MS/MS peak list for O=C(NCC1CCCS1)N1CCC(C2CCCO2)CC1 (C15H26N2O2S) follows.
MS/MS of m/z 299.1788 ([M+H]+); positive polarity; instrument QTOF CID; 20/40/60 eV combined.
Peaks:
71.050	4
77.040	4
79.055	5
82.066	4
84.081	3
91.055	5
93.070	5
95.086	6
96.081	6
101.042	61
109.102	4
110.097	3
119.086	2
138.128	68
144.048	3
154.123	4
156.139	55
164.108	4
182.118	100
299.179	84
